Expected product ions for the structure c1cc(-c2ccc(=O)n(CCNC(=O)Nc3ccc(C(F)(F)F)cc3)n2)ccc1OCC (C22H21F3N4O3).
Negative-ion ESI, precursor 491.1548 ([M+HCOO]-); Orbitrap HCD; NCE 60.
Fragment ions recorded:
STRONG (> 30 %): 160.037 186.042. MEDIUM (5–30 %): 215.081 158.036 41.998 [CNO-]. WEAK (≤ 5 %): 44.998 133.029.
